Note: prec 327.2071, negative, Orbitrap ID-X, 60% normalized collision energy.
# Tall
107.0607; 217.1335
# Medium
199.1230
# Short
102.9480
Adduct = [M-H]-
Formula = C20H28N2O2
Fragments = 217.1335 C13H17N2O-, 199.1230 C13H15N2-, 107.0607 C6H7N2-
Groups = amide, benzene ring
Smiles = O=C(Nc1ccccc1NC(=O)C1CCCCC1)C1CCCCC1
